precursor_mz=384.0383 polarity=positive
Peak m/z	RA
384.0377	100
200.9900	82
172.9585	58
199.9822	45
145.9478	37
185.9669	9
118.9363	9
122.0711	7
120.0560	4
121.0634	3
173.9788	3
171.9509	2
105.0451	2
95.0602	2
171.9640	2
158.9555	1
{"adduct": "[M+H]+", "formula": "C15H18BrN3O2S", "precursor_ion": "C15H19BrN3O2S+", "fragments": "199.9822 C6H7BrN3+, 185.9669 C5H5BrN3+, 145.9478 C3H3BrN2+", "rdbe": "8", "smiles": "c12c(Br)cnn1CCCN2S(=O)(=O)c1ccc(C(C)C)cc1", "instrument": "Bruker timsTOF Pro 2", "collision_energy": "stepped 20/40/60 eV", "ccs": "180.3"}
